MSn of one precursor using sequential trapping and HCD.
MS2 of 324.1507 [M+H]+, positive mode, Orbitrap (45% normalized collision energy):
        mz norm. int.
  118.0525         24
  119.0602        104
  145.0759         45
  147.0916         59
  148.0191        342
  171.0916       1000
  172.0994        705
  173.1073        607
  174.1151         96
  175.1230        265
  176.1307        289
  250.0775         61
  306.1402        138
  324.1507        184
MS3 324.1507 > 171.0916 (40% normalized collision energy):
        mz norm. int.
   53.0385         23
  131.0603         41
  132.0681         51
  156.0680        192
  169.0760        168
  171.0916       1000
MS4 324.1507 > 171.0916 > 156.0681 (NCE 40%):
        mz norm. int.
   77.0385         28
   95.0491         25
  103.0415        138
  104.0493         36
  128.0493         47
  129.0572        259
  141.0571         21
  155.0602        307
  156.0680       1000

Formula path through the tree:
C19H19FN3O+ -(C8H8FNO)-> C11H11N2+ -(CH3)-> C10H8N2+
Anyone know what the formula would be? C19H18FN3O. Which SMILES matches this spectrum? N#Cc1ccc(C(=O)Nc2ccccc2N2CCCCC2)c(F)c1.
